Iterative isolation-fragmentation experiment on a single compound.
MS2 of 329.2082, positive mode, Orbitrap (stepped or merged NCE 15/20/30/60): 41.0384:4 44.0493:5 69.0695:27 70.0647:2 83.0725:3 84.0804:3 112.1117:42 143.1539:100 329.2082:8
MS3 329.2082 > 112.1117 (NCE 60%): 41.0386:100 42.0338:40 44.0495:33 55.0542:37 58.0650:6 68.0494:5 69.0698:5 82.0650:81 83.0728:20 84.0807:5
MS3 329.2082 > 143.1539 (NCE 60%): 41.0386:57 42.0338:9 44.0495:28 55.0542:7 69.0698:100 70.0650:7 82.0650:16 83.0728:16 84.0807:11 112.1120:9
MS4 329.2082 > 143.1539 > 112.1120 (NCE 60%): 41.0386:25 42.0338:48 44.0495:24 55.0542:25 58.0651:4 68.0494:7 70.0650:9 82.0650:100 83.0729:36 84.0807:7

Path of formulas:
C17H25N6O+ -(C10H11N5O)-> C7H14N+
C17H25N6O+ -(C9H6N4O)-> C8H19N2+ -(CH5N)-> C7H14N+
adduct: [M+H]+
formula: C17H24N6O
smiles: CC1CN(C)CCC1N(C)C(=O)Nc1cnn(-c2ccccc2)n1
